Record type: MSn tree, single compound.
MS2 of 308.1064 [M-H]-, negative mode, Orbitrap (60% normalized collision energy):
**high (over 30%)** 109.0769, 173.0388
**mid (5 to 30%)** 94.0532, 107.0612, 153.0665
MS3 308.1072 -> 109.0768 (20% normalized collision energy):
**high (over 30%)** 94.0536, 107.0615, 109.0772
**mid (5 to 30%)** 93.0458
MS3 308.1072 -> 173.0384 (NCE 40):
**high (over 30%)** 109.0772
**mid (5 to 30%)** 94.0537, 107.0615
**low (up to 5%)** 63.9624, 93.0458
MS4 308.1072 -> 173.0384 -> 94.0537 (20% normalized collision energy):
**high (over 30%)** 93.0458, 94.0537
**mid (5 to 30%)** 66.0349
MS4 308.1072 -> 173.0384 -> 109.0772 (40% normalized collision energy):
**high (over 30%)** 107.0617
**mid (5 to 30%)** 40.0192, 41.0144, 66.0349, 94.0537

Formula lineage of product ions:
C14H18N3O3S- -(C8H9NO3S)-> C6H9N2-
C14H18N3O3S- -(C8H9NO)-> C6H9N2O2S- -(CH3O2S)-> C5H6N2-
C14H18N3O3S- -(C8H9NO)-> C6H9N2O2S- -(O2S)-> C6H9N2-
So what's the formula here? C14H19N3O3S
Structure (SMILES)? CCc1ccc(O)c(NS(=O)(=O)c2c(C)nn(C)c2C)c1
